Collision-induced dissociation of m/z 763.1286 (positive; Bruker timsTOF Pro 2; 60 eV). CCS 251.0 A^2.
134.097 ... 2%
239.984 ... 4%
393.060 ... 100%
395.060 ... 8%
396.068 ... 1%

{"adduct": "[2M+Na]+", "formula": "C17H14ClF3N2O2", "precursor_ion": "C34H28Cl2F6N4NaO4+", "smiles": "O=C(Cn1cc(C(F)(F)F)cc(Cl)c1=O)N1CCc2ccccc2C1"}
